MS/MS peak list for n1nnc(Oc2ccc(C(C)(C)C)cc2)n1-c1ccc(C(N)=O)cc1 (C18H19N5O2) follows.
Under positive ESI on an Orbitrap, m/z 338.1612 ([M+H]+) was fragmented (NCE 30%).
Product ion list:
Dominant (above 30% of base peak) | 57.0695; 121.0643; 135.0799; 149.0956; 161.1067; 211.0861; 237.0652; 267.1484
Intermediate (5-30%) | 109.0643; 254.0917; 295.1438; 338.1605
